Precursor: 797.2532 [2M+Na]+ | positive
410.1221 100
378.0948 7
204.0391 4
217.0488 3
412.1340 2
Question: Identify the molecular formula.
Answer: C20H21NO7
Question: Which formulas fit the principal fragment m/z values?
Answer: 410.1221 C20H21NNaO7+; 378.0948 C19H17NNaO6+; 204.0391 C9H9NaO4+
Question: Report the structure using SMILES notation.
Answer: O(C)c1ccc(C(=O)OC)c(OCC(=O)Nc2ccc3c(c2)OCCCO3)c1
Question: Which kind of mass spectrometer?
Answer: Bruker timsTOF Pro 2
Question: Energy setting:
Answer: 60 eV
Question: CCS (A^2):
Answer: 274.4
